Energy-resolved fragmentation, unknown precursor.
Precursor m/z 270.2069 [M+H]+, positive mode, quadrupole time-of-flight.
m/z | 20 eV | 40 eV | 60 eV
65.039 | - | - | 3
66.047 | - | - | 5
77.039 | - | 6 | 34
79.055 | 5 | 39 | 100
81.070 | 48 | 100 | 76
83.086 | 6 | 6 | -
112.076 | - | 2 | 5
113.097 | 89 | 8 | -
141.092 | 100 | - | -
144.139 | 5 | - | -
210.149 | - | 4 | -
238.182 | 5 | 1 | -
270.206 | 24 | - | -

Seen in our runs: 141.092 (C8H13O2+) tops the low-energy scan, 79.055 (C6H7+) tops the high-energy scan.
1. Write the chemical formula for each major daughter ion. 141.092 C8H13O2+; 113.097 C7H13O+; 81.070 C6H9+; 79.055 C6H7+; 77.039 C6H5+
2. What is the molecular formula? C15H27NO3
3. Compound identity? 1-(2-methoxyethyl)-N-methyl-N-[(oxan-2-yl)methyl]cyclobutane-1-carboxamide
4. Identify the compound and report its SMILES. COCCC1(C(=O)N(C)CC2CCCCO2)CCC1
